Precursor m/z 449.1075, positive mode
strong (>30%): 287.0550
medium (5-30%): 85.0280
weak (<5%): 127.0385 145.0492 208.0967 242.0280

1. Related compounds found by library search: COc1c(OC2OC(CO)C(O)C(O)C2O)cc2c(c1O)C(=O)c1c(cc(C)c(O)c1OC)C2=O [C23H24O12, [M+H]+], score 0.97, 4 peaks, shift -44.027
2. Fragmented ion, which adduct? [M+H]+
3. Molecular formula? C21H20O11
4. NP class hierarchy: Shikimates and Phenylpropanoids / Flavonoids
5. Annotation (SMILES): O=c1c(OC2OC(CO)C(O)C(O)C2O)c(-c2ccc(O)cc2)oc2cc(O)cc(O)c12
6. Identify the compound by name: Astragalin
7. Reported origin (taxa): Camellia sinensis, Phaseolus vulgaris, Ginkgo biloba and others
8. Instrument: Orbitrap ID-X
9. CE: NCE 15
